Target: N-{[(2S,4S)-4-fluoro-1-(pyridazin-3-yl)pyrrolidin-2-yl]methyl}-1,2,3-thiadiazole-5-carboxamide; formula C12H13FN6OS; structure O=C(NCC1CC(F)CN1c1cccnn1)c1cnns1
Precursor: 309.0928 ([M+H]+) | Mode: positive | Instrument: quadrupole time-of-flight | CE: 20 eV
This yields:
m/z 102.072; 2 C5H9FN+ / 158.072; 3 / 160.088; 8 / 166.080; 6 / 169.078; 2 / 180.023; 4 C7H6N3OS+ / 180.094; 100 C9H11FN3+ / 185.055; 2 / 197.120; 2 C9H14FN4+ / 207.105; 5 C10H12FN4+ / 210.050; 2 / 223.100; 13 C10H12FN4O+ / 239.077; 16 / 253.093; 34 / 263.077; 10 / 281.088; 72 / 309.094; 24 C12H14FN6OS+
